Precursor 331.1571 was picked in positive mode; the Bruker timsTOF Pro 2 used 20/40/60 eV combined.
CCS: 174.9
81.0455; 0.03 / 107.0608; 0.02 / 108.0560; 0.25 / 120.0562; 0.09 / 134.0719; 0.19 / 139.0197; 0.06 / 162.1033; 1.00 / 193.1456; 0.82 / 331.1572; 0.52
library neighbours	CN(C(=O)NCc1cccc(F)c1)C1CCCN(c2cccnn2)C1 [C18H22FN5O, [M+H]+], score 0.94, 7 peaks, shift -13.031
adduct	[M+H]+
neutral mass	330.1492
candidate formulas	C17H19FN4O2 (+1.9 ppm), C12H20ClFN8 (+4.5 ppm), C17H22N4OS (-4.9 ppm), C16H23FO6 (+5.9 ppm), C10H24F2N6S2 (+8.0 ppm); 50 CHNOPSFCl formulas within 10 ppm
formula	C17H19FN4O2
precursor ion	C17H20FN4O2+
smiles	CN(C(=O)c1cc(F)ccc1O)C1CCCN(c2cccnn2)C1
